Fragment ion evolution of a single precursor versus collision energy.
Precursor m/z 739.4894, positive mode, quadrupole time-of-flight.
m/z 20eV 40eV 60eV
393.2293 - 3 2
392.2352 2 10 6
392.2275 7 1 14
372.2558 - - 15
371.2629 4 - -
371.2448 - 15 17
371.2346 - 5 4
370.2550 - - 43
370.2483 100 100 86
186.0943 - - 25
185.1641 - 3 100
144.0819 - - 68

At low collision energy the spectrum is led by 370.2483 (C22H32N3O2+); at high energy, 185.1641 (C10H21N2O+) takes over.
adduct	[2M+H]+
fragments	370.2483 C22H32N3O2+; 185.1641 C10H21N2O+; 144.0819 C10H10N+
formula	C22H31N3O2
smiles	Cc1ccc2[nH]cc(CCC(=O)N3CCN(CC4CCOCC4)CC3)c2c1
